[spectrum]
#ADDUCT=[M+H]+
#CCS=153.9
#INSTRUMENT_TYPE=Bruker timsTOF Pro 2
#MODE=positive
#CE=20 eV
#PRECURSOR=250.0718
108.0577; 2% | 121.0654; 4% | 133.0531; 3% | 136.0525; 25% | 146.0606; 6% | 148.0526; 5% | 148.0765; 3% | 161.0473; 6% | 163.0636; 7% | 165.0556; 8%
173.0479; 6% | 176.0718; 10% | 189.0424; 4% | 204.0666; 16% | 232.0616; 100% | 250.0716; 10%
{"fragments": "232.0616 C12H10NO4+; 204.0666 C11H10NO3+; 136.0525 C8H8O2+", "neutral_losses": "H2O (water) to 232.0616; CH2O2 (formic acid (or H2O + CO)) to 204.0666", "formula": "C12H11NO5", "rdbe": "8", "smiles": "COc1ccc(OC)c(-c2cc(C(=O)O)no2)c1", "name": "5-(2,5-dimethoxyphenyl)-1,2-oxazole-3-carboxylic acid"}
